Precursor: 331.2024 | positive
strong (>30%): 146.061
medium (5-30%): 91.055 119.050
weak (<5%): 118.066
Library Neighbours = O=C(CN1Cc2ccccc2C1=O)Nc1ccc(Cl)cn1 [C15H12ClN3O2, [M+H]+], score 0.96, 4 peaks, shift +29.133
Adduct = [M+H]+
Formula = C19H26N2O3
Fragments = 146.061 C9H8NO+; 119.050 C8H7O+; 91.055 C7H7+
Smiles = COc1ccc(CN2CCOCC2C2CCCC2OC)cc1C#N
Name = 2-methoxy-5-{[3-(2-methoxycyclopentyl)morpholin-4-yl]methyl}benzonitrile
Instrument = Bruker timsTOF Pro 2
Collision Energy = 40 eV
Ccs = 182.2
